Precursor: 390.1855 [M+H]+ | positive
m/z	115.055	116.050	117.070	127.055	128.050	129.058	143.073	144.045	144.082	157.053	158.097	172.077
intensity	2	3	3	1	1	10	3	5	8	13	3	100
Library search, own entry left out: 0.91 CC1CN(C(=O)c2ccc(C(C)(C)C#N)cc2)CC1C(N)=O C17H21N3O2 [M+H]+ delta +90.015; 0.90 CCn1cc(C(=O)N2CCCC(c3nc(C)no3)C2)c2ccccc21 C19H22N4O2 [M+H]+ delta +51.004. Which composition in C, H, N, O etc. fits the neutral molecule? C20H27N3O3S. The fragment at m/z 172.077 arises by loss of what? C9H18N2O2S. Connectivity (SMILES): CCc1cccc2c(C(=O)N3CCOC4(CCS(=O)(=NC)CC4)C3)c[nH]c12. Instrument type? Bruker timsTOF Pro 2. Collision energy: 60 eV. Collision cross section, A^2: 200.0.
